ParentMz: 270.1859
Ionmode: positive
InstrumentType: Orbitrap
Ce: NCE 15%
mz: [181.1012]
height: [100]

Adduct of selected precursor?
[M+H]+
Neutral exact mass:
269.1780
Formulas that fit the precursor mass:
C10H25ClFN5 (+1.4 ppm), C15H24FNO2 (-1.8 ppm), C18H23NO (+2.4 ppm), C8H21F2N7O (+3.9 ppm), C8H24FN7S (-4.3 ppm)
So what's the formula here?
C18H23NO
Which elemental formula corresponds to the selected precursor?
C18H24NO+
Fragment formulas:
181.1012 C14H13+
Elucidated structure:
Cc1ccccc1C(OCCN(C)C)c1ccccc1
What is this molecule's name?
Lopac-O-3752
